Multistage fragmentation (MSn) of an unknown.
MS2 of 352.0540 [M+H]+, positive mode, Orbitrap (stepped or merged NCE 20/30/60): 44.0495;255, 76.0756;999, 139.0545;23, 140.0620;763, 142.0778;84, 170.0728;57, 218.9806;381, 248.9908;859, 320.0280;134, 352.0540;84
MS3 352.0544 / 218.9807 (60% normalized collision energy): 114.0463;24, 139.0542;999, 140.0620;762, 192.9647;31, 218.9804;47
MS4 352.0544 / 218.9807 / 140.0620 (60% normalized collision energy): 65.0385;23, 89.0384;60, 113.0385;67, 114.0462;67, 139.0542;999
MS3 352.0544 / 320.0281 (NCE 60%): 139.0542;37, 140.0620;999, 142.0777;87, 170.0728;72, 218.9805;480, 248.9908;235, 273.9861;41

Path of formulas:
C16H19BrNO3+, minus C5H11NO3 gives C11H8Br+, minus Br gives C11H8+
C16H19BrNO3+, minus CH4O gives C15H15BrNO2+
Which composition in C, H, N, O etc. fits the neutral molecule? C16H18BrNO3
Which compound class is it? Naphthalenes
2D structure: COCCNC(=O)Cc1c(OC)ccc2cc(Br)ccc12
